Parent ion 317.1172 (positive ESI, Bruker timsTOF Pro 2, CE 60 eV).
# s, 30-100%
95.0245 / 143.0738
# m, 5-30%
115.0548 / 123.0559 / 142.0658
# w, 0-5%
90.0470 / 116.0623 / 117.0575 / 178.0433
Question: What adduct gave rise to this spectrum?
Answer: [M+H]+
Question: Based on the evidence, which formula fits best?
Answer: C16H17ClN4O
Question: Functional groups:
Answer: amide, benzene ring, indole, pyrazole, aryl chloride
Question: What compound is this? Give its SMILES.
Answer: CCn1cc(C(=O)NCCc2c[nH]c3ccc(Cl)cc23)cn1
